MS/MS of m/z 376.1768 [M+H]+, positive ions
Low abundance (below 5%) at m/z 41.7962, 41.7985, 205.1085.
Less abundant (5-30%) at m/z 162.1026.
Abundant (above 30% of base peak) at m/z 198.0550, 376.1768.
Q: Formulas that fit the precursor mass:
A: C21H21N5O2 (0.0 ppm), C13H23ClFN9O (-0.8 ppm), C18H25ClF3N3 (+1.6 ppm), C14H27F2NO8 (-2.5 ppm), C10H23F2N7O6 (+4.6 ppm); 37 CHNOPSFCl formulas within 5 ppm
Q: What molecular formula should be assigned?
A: C21H21N5O2
Q: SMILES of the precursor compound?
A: Nc1nccc(C2CCCN(C(=O)c3ccc(Oc4cccnc4)cc3)C2)n1
Q: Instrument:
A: Orbitrap ID-X
Q: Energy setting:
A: 20% (normalized)
